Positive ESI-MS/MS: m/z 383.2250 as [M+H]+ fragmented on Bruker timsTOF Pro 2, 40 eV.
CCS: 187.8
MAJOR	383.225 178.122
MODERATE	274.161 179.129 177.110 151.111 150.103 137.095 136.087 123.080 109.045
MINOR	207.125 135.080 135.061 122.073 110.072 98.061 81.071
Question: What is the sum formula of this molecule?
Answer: C22H27FN4O
Question: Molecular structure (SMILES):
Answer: Cc1nccc(N2CCN(C(=O)C3(c4cccc(F)c4)CCCCC3)CC2)n1
